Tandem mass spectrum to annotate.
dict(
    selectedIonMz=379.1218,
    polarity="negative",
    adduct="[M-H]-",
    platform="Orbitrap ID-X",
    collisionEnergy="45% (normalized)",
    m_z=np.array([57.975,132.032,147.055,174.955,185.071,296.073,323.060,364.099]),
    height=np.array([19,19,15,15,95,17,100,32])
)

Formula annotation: C20H20N4O2S
Proposed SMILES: COc1ccc(N(C)c2nnc(-c3ccc(NC(=O)C4CC4)cc3)s2)cc1
